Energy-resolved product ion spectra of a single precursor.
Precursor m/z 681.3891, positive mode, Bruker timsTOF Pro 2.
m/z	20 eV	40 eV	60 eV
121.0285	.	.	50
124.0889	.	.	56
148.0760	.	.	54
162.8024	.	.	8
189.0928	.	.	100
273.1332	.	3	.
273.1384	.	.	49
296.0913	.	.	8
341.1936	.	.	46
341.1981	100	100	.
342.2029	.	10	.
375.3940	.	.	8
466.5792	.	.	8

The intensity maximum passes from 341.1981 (C19H25N4O2+) at low energy to 189.0928 (C12H13O2+) at high energy.
Question: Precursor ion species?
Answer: [2M+H]+
Question: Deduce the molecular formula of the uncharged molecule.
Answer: C19H24N4O2
Question: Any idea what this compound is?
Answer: 3,5-dimethyl-1-(1-{3-[(3-methylbut-2-en-1-yl)oxy]benzoyl}azetidin-3-yl)-1H-1,2,4-triazole
Question: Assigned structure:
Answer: CC(C)=CCOc1cccc(C(=O)N2CC(n3nc(C)nc3C)C2)c1
